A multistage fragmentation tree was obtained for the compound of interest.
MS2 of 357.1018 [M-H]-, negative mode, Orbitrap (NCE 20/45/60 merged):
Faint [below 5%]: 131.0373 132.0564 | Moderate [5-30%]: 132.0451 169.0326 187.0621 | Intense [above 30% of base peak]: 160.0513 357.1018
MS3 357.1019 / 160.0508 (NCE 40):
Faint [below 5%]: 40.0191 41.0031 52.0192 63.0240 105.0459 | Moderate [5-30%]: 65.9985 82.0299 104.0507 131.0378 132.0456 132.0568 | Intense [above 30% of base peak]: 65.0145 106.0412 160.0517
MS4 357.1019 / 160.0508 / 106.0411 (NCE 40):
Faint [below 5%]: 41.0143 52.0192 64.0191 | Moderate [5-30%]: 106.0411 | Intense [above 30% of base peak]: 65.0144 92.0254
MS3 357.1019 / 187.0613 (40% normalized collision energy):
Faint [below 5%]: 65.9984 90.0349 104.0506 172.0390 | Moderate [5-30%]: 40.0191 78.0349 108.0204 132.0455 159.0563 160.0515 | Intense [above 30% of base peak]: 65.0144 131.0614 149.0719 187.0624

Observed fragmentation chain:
C17H17N4O3S-, minus C9H11NO2S gives C8H6N3O-, minus C3H2O gives C5H4N3-
C17H17N4O3S-, minus C8H10O2S gives C9H7N4O-
1. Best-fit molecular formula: C17H18N4O3S
2. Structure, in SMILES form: c1c[nH]n2c(=O)c3c(nc12)CCN(S(=O)(=O)c1ccccc1CC)C3
